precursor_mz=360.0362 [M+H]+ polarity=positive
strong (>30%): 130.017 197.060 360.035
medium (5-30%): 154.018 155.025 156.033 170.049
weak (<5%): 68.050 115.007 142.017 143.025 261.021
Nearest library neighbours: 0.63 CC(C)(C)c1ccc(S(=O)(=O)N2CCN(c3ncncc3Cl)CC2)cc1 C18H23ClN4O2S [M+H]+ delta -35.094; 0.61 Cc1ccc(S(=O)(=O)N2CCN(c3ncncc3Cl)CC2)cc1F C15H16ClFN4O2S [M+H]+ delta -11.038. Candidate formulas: C8H17Cl2F2N3O4S (+1.2 ppm), C12H14ClN5O2S2 (+3.3 ppm), C11H14N5O3PS2 (+3.8 ppm), C10H15Cl2F4NO4 (-7.0 ppm), C17H14ClN3S2 (-7.9 ppm); 135 CHNOPSFCl formulas within 10 ppm. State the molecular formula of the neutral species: C12H14ClN5O2S2. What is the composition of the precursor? C12H15ClN5O2S2+. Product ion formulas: 261.021 C8H10ClN4O2S+, 197.060 C8H10ClN4+, 170.049 C7H9ClN3+, 156.033 C6H7ClN3+, 68.050 C4H6N+. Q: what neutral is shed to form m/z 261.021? C4H5NS. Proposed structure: Cc1nc(S(=O)(=O)N2CCN(c3ncc(Cl)cn3)CC2)cs1. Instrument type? Bruker timsTOF Pro 2. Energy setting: stepped 20/40/60 eV. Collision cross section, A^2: 175.9.
